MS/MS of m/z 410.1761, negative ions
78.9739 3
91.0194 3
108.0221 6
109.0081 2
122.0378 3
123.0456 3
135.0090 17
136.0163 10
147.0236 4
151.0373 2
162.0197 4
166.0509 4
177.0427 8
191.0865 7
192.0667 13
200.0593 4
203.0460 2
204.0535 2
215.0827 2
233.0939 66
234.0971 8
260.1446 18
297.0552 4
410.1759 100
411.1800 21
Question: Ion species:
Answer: [M-H]-
Question: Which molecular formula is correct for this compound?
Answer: C19H29N3O5S
Question: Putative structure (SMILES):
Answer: S(=O)(=O)(N1CCN(C(=O)c2ccc(OC)cc2O)CC1)N(C)C1CCCCC1
Question: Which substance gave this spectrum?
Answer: N-cyclohexyl-4-(2-hydroxy-4-methoxybenzoyl)-N-methylpiperazine-1-sulfonamide
Question: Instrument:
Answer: Bruker timsTOF Pro 2
Question: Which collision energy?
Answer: 20/40/60 eV combined
Question: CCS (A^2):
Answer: 198.9
